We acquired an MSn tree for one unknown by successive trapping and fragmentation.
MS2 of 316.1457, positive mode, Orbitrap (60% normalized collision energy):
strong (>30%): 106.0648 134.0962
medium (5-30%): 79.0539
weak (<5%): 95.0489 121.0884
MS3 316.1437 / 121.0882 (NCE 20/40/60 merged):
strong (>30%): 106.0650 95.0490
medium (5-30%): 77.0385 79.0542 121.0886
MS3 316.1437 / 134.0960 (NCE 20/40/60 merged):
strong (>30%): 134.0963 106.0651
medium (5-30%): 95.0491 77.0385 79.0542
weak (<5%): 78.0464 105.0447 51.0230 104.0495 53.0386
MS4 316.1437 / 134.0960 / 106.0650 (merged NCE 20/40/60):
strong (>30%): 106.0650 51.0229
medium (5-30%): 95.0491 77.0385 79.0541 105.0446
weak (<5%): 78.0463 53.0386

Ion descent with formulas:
C17H19FN3O2+, minus C9H8FN2O2 gives C8H11N+
C17H19FN3O2+, minus C8H7FN2O2 gives C9H12N+, minus C2H4 gives C7H8N+
adduct: [M+H]+
formula: C17H18FN3O2
smiles: CCN(CC(=O)Nc1ccc(F)c(C(N)=O)c1)c1ccccc1
